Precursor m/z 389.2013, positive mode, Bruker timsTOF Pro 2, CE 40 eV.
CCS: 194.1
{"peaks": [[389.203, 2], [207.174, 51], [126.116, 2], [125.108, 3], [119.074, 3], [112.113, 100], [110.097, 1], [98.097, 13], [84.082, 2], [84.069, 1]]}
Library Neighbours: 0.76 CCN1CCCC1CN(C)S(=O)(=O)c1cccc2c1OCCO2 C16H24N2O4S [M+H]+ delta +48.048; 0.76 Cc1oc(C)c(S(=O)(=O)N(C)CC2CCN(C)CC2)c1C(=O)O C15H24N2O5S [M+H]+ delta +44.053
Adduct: [M+H]+
Formula: C20H28N4O2S
Precursor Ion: C20H29N4O2S+
Diagnostic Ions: 84.082 = tetrahydropyridinium (piperidine type)
Rdbe: 9
Smiles: Cc1nn(CCN2CCCCC2)c(C)c1S(=O)(=O)N1CCc2ccccc21
Name: 1-({3,5-dimethyl-1-[2-(piperidin-1-yl)ethyl]-1H-pyrazol-4-yl}sulfonyl)-2,3-dihydro-1H-indole
